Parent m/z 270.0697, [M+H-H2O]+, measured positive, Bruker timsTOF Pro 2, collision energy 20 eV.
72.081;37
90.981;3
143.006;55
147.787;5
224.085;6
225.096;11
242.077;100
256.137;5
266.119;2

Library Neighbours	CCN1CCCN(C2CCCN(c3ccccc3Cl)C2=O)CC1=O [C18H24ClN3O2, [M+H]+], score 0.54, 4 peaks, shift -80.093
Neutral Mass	287.0724
Formula	C13H15ClFNO3
Smiles	c1ccc(F)c(CC(=O)NCC(C)(C)C(=O)O)c1Cl
